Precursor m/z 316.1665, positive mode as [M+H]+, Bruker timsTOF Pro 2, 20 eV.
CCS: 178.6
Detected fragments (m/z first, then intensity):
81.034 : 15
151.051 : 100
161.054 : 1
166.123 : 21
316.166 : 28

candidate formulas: C11H27Cl2N5O (-0.1 ppm), C17H21N3O3 (+3.0 ppm), C17H24ClF2N (+8.5 ppm); 34 CHNOPSFCl formulas within 10 ppm
formula: C17H21N3O3
smiles: COc1ccc(NC(=O)N(Cc2ccco2)C2CCCC2)cn1
